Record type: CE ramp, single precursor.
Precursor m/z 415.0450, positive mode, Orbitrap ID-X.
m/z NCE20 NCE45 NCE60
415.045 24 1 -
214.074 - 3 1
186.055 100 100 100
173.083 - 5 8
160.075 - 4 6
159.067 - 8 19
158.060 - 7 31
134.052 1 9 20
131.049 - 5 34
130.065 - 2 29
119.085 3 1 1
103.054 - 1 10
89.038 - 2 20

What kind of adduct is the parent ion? [M+H]+. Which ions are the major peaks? 186.055 C11H8NO2+; 159.067 C10H9NO+; 158.060 C10H8NO+; 134.052 C9H7F+; 130.065 C9H8N+; 89.038 C7H5+. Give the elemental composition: C20H16BrFN2O2. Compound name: N-[(1R,2S)-2-(4-bromo-3-fluorophenyl)cyclopropyl]-2-methyl-1-oxo-1,2-dihydroisoquinoline-4-carboxamide. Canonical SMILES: Cn1cc(C(=O)NC2CC2c2ccc(Br)c(F)c2)c2ccccc2c1=O.
